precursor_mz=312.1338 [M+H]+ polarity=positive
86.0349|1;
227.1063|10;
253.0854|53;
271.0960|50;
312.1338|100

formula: C12H18ClN7O
precursor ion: C12H19ClN7O+
class: Pyrazines
name: n,n-hexamethyleneamiloride
smiles: NC(N)=NC(=O)c1nc(Cl)c(N2CCCCCC2)nc1N
instrument: Orbitrap ID-X
collision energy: 20% (normalized)
